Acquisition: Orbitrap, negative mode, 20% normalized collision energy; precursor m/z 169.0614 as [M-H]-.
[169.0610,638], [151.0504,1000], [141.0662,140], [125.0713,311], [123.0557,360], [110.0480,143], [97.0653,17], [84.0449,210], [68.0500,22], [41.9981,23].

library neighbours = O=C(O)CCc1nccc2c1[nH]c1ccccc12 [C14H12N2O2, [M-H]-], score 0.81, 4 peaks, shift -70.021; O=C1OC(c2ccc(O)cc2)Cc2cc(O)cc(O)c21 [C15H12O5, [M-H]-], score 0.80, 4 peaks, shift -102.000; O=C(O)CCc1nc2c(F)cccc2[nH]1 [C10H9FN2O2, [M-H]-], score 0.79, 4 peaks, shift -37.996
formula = C7H10N2O3
neutral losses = H2O (water) to 151.0504, CO2 (carbon dioxide) to 125.0713, CH2O2 (formic acid (or H2O + CO)) to 123.0557
diagnostic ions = 41.9981 = cyanate
smiles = CC1=NN(C)C(=O)C1CC(=O)O
